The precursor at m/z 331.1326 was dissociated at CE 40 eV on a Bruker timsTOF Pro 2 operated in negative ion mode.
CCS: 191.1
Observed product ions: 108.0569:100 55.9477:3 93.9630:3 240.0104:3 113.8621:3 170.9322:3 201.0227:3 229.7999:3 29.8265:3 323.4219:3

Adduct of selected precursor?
[M-H]-
What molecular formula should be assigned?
C17H21ClN4O
Structure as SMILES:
Cc1nnc(C(C)NC(=O)C2(c3cccc(Cl)c3)CC(C)C2)[nH]1
